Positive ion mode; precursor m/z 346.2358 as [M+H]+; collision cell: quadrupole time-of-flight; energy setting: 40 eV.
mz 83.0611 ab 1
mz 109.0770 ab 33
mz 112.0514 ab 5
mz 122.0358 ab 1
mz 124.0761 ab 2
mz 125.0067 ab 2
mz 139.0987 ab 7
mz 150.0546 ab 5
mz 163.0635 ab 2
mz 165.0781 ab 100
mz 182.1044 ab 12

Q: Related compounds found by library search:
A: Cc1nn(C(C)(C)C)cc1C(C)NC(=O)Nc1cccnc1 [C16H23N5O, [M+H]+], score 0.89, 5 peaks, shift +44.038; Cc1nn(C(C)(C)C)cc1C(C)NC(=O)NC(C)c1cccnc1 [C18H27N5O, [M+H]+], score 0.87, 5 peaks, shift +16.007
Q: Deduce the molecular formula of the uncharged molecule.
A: C17H27N7O
Q: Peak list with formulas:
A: 182.1044 C7H12N5O+; 165.0781 C7H9N4O+; 139.0987 C6H11N4+; 109.0770 C6H9N2+
Q: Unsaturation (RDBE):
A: 8
Q: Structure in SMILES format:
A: Cc1nn(C(C)(C)C)cc1C(C)NC(=O)Nc1cnc(N(C)C)nc1
Q: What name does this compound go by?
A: 3-[1-(1-tert-butyl-3-methyl-1H-pyrazol-4-yl)ethyl]-1-[2-(dimethylamino)pyrimidin-5-yl]urea
